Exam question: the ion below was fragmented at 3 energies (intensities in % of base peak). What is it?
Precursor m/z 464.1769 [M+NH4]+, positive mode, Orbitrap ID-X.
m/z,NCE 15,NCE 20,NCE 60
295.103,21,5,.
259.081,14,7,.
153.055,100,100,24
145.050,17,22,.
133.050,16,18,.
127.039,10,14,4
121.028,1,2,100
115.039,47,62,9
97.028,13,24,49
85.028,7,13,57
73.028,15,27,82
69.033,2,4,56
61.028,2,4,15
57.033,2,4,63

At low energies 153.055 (C8H9O3+) dominates the spectrum; 121.028 (C7H5O2+) does so at high energies.
{"formula": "C19H26O12", "class": "Organooxygen compounds / Carbohydrates and carbohydrate conjugates", "smiles": "COC(=O)c1ccccc1OC1OC(COC2OCC(O)C(O)C2O)C(O)C(O)C1O", "name": "Gaultherin", "reported_from": "Paeonia tenuifolia, Paeonia anomala and 3 more"}
